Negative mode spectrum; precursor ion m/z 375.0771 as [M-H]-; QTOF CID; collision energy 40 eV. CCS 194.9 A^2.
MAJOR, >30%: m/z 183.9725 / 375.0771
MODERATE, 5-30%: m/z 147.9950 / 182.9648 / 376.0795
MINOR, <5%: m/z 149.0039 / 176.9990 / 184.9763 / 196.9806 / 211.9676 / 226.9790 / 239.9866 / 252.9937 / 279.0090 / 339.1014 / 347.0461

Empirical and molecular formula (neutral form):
C18H18Cl2N4O
What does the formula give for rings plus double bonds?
11
Candidate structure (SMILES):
Cc1nn(C)cc1C1CCCN1C(=O)c1[nH]c2ccc(Cl)cc2c1Cl
